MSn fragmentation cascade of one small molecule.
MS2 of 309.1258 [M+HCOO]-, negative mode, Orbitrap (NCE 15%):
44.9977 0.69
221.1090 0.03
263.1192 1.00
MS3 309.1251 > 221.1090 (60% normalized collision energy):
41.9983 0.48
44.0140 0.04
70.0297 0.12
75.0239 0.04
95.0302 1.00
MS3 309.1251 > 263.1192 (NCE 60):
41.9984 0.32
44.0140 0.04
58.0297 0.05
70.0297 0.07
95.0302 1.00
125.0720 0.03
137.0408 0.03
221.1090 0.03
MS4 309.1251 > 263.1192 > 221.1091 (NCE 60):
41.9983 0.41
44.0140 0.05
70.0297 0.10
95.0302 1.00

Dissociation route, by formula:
C15H18FN2O4- -(C3H4O3)-> C12H14FN2O-
C15H18FN2O4- -(CH2O2)-> C14H16FN2O2- -(C2H2O)-> C12H14FN2O-
FORMULA	C14H17FN2O2
SMILES	CC(=O)N1CCC(NC(=O)c2ccc(F)cc2)CC1
